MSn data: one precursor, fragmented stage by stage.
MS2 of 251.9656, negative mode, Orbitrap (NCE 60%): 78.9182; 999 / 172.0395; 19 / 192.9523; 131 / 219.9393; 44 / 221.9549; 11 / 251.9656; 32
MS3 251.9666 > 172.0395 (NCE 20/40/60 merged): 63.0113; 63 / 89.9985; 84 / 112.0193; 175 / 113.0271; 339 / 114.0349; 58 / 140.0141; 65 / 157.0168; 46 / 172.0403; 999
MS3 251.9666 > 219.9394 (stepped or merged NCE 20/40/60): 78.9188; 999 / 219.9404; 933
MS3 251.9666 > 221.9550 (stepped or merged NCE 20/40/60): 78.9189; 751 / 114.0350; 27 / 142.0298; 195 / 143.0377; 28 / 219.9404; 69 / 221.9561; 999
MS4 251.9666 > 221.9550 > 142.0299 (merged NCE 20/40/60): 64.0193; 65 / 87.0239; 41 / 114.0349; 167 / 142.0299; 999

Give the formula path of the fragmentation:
C10H7BrNO2- -(BrH)-> C10H6NO2-
C10H7BrNO2- -(CH4O)-> C9H3BrNO-
C10H7BrNO2- -(CH2O)-> C9H5BrNO- -(BrH)-> C9H4NO-
adduct: [M-H]-
formula: C10H8BrNO2
class: Organoheterocyclic compounds > Indoles and derivatives
np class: Alkaloids; Tryptophan alkaloids
smiles: Brc1ccc2c(C(=O)OC)c[nH]c2c1
name: Methyl 6-bromo-1H-indole-3-carboxylate
reported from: Iotrochota purpurea
